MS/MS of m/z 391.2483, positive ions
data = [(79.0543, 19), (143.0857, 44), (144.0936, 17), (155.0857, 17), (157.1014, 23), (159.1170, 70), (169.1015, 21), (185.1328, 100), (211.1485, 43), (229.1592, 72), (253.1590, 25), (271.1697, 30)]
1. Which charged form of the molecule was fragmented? [M+H]+
2. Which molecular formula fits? C23H34O5
3. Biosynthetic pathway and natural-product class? Polyketides / Cyclic polyketides
4. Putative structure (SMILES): CCC(C)C(=O)OC1CCC=C2C=CC(C)C(CCC3CC(O)CC(=O)O3)C21
5. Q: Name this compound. Mevastatin
6. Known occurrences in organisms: Penicillium javanicum, Penicillium citrinum, Penicillium aurantiogriseum
7. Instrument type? Orbitrap ID-X
8. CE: NCE 15/20/60 merged
